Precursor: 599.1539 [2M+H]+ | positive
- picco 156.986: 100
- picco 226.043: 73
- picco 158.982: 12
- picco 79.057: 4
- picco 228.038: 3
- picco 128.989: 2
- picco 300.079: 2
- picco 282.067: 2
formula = C14H15ClFNO3
groups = carboxylic acid, amide, benzene ring, pyrrolidine, aryl fluoride, aryl chloride
smiles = CC(C(=O)O)C1CCCN1C(=O)c1ccc(Cl)c(F)c1
name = 2-[1-(4-chloro-3-fluorobenzoyl)pyrrolidin-2-yl]propanoic acid
instrument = Bruker timsTOF Pro 2
collision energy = 60 eV
ccs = 222.7
